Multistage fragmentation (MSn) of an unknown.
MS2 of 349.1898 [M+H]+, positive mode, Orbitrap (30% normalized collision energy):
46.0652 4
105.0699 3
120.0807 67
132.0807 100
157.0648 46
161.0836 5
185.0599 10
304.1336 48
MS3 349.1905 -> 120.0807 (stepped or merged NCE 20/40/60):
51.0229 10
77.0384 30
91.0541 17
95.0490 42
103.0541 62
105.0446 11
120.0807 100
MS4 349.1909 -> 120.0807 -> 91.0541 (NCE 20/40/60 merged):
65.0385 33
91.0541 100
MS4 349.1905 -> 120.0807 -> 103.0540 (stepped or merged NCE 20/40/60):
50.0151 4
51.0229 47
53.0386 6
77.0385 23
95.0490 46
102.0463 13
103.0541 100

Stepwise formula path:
C22H25N2O2+ -(C14H15NO2)-> C8H10N+ -(CH3N)-> C7H7+
C22H25N2O2+ -(C14H15NO2)-> C8H10N+ -(H3N)-> C8H7+
Question: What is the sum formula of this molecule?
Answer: C22H24N2O2
Question: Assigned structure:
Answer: CN(C)C(CNC(=O)COc1ccc2ccccc2c1)c1ccccc1
